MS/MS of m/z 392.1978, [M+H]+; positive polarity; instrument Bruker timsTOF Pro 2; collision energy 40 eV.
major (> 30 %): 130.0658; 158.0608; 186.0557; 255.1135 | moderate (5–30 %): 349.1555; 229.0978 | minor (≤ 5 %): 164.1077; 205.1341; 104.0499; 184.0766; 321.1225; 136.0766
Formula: C23H25N3O3
Smiles: CCOc1ccccc1N1CCN(C(=O)c2oc(-c3ccccc3)nc2C)CC1
